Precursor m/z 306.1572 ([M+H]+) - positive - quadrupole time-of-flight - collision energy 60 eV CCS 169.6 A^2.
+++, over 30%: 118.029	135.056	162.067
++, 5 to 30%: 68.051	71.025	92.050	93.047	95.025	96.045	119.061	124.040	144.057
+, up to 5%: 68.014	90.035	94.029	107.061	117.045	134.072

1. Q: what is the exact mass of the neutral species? 305.1488
2. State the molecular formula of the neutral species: C14H19N5O3
3. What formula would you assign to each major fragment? 162.067 C8H8N3O+, 144.057 C8H6N3+, 135.056 C7H7N2O+, 119.061 C7H7N2+, 118.029 C7H4NO+, 95.025 C4H3N2O+, 71.025 C2H3N2O+, 68.051 C4H6N+
4. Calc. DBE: 8
5. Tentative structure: CCOc1cc(N2CC(OC)CC2c2nnc(C)o2)ncn1
6. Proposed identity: 4-ethoxy-6-[(2R,4R)-4-methoxy-2-(5-methyl-1,3,4-oxadiazol-2-yl)pyrrolidin-1-yl]pyrimidine
